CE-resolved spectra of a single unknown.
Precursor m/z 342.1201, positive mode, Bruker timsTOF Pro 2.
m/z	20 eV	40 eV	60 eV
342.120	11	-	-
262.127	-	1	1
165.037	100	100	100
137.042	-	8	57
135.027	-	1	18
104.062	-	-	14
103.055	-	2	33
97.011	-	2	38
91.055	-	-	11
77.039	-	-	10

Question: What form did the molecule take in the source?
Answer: [M+H]+
Question: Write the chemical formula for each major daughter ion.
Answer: 165.037 C9H9OS+, 137.042 C8H9S+, 135.027 C8H7S+, 97.011 C5H5S+
Question: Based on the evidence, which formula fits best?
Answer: C16H23NO3S2
Question: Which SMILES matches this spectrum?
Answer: CS(=O)(=O)CC1CCCCN1C(=O)c1csc2c1CCCC2
